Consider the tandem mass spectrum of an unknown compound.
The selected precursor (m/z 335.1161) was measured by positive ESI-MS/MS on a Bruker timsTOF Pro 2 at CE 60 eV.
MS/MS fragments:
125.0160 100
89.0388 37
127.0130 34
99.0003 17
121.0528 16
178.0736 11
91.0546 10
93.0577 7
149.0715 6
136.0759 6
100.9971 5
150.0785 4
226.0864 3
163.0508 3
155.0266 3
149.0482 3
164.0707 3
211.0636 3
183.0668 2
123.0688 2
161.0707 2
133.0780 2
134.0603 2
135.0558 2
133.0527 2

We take [M+H]+, so the intact neutral weighs 335.1161 - 1.0073 = 334.1088 Da.
Of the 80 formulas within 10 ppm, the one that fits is C17H19ClN2O3 (+1.2 ppm, RDBE 9).
Peak-by-peak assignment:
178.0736 C9H10N2O2+, loss of C8H10ClO
125.0160 C7H6Cl+, loss of C10H14N2O3; chlorobenzyl
99.0003 C5H4Cl+, loss of C12H16N2O3
91.0546 C7H7+, loss of C10H13ClN2O3; benzyl/tropylium
89.0388 C7H5+, loss of C10H15ClN2O3
Pieces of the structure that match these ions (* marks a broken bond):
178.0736 *Nc1cc(C(=O)NC)ccc1OC
125.0160 *Cc1cc(Cl)ccc1*
The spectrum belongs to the C17H19ClN2O3 compound CNC(=O)c1ccc(OC)c(NCc2cc(Cl)ccc2OC)c1.
